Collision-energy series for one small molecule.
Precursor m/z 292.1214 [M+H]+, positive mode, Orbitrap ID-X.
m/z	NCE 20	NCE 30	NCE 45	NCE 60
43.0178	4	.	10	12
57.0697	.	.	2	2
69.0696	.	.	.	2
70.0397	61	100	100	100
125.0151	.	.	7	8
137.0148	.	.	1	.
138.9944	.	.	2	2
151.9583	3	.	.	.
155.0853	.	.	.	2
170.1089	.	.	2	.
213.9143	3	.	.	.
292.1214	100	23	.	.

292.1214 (C15H19ClN3O+) dominates at low energy and 70.0397 (C2H4N3+) at high energy.
Major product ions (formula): 70.0397 C2H4N3+
What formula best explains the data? C15H18ClN3O
Class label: Phenylpropanoids and polyketides > Cinnamyl alcohols
SMILES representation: CC(C)(C)C(O)C(=Cc1ccc(Cl)cc1)n1cncn1
Compound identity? Uniconazole
